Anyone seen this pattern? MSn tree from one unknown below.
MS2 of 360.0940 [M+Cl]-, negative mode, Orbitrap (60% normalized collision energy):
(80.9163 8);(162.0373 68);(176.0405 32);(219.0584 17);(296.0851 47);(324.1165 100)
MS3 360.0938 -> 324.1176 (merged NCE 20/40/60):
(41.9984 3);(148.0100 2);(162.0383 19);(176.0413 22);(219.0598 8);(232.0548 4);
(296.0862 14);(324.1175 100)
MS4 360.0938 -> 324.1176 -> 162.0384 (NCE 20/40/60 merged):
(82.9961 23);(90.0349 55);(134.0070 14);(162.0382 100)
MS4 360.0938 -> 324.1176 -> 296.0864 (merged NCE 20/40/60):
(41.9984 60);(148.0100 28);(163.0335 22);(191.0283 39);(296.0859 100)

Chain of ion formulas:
C18H19ClN3OS- -(ClH)-> C18H18N3OS- -(C2H4)-> C16H14N3OS-
1. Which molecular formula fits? C18H19N3OS
2. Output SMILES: c12sc3nc(NCc4ccccc4)n(C)c(=O)c3c1CCCC2
